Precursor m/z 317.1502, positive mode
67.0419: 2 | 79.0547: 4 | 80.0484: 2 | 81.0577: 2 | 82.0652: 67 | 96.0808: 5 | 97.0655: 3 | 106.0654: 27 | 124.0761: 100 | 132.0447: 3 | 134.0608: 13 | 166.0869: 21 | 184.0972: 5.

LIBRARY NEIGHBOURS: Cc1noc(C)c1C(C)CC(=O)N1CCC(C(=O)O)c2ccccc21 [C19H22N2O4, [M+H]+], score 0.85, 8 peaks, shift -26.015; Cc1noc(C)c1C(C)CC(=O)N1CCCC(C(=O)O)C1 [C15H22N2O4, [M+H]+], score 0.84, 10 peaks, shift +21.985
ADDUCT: [M+H]+
NEUTRAL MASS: 316.1423
CANDIDATE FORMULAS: C17H20N2O4 (+1.9 ppm), C18H16N6 (-2.3 ppm), C7H22Cl2N10 (+7.4 ppm), C12H26F2N2OS2 (-8.0 ppm), C10H25FN4O2S2 (+8.3 ppm); 46 CHNOPSFCl formulas within 10 ppm
FORMULA: C17H20N2O4
FRAGMENTS: 166.0869 C9H12NO2+; 134.0608 C8H8NO+; 124.0761 C7H10NO+; 106.0654 C7H8N+; 82.0652 C5H8N+
SMILES: Cc1noc(C)c1C(C)CC(=O)Nc1ccccc1CC(=O)O
INSTRUMENT: Bruker timsTOF Pro 2
COLLISION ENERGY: 40 eV
CCS: 170.1
